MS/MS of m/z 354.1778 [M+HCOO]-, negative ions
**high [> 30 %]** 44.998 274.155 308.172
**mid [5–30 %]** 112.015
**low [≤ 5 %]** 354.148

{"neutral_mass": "309.1801", "formula": "C14H23N5O3", "fragments": "308.172 C14H22N5O3-, 112.015 C3H2N3O2-", "rdbe": "6", "smiles": "CC(C)(CNC(=O)CCn1cc([N+](=O)[O-])cn1)N1CCCC1", "instrument": "Orbitrap ID-X", "collision_energy": "15% (normalized)"}
